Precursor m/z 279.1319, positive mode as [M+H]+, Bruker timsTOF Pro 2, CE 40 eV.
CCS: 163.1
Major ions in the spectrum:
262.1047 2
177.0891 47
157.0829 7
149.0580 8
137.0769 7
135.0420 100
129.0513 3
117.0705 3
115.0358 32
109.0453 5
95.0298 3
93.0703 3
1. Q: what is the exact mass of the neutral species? 278.1242
2. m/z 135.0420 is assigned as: C6H6F3+
3. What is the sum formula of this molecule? C12H17F3N2O2
4. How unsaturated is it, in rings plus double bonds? 4
5. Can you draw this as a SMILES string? NC(=O)CC(=O)NC12CCC(C(F)(F)F)(CC1)CC2
